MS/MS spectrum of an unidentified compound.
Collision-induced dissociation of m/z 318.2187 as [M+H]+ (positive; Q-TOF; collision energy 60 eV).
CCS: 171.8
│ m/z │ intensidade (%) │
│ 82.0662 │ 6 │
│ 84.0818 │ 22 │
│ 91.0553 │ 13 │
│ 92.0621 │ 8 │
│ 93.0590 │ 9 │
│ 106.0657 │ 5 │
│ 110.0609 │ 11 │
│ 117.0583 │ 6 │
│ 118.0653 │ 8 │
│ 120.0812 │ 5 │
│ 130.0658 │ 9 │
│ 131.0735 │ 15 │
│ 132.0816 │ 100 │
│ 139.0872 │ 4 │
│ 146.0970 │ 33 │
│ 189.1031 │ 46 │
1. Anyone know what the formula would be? C18H27N3O2
2. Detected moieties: aniline nitrogen, urea, benzene ring, piperidine
3. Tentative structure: CN(c1ccccc1)C1CCN(C(=O)NCC2(C)COC2)CC1
